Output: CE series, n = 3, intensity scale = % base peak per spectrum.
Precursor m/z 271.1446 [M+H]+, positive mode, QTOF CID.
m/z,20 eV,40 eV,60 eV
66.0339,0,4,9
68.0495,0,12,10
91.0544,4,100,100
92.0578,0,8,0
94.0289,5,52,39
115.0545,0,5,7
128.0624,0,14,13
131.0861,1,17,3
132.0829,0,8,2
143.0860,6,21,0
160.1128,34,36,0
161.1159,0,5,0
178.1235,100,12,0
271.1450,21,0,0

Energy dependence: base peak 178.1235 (C11H16NO+) at low CE -> 91.0544 (C7H7+) at high CE.
- Which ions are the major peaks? 178.1235 C11H16NO+, 160.1128 C11H14N+, 143.0860 C11H11+, 131.0861 C10H11+, 128.0624 C10H8+, 94.0289 C5H4NO+, 91.0544 C7H7+, 68.0495 C4H6N+
- Formula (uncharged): C16H18N2O2
- Translate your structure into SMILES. O=C(c1ccc[nH]1)N1CCC(CO)(c2ccccc2)C1
